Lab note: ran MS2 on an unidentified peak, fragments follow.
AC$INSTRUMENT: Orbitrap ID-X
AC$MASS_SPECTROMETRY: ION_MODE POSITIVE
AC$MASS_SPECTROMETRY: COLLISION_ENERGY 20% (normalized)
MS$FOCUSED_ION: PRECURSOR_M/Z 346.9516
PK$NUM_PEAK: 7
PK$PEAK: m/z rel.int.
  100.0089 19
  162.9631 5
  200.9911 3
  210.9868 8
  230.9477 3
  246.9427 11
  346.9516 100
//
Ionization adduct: [M+H]+
Empirical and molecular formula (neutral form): C11H11BrN2O2S2
Tentative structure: Cc1cc(S(=O)(=O)Nc2nccs2)c(C)cc1Br
Which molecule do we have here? 4-bromo-2,5-dimethyl-N-(1,3-thiazol-2-yl)benzenesulfonamide
